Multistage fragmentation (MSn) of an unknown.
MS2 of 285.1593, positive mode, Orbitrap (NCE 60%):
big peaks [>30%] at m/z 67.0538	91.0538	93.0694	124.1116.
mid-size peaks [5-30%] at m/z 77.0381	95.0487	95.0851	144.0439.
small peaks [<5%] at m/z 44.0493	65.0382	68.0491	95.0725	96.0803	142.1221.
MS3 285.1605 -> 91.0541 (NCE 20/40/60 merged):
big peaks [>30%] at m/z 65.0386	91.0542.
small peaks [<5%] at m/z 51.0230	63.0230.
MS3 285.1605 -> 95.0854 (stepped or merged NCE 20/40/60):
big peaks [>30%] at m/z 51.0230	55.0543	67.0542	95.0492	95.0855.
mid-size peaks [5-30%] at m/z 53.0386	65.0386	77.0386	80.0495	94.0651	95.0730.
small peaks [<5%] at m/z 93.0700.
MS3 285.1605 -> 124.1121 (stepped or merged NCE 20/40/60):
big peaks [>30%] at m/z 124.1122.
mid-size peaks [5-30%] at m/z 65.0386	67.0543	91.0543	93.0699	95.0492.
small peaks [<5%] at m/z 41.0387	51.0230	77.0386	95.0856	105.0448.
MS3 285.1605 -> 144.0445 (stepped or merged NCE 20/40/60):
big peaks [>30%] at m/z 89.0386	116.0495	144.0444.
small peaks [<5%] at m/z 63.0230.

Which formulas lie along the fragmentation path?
C17H21N2O2+ -(C10H14N2O2)-> C7H7+
C17H21N2O2+ -(C10H10N2O2)-> C7H11+
C17H21N2O2+ -(C9H7NO2)-> C8H14N+
C17H21N2O2+ -(C8H15NO)-> C9H6NO+
{"adduct": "[M+H]+", "formula": "C17H20N2O2", "name": "tropisetron", "smiles": "CN1C2CCC1CC(OC(=O)c1c[nH]c3ccccc13)C2"}
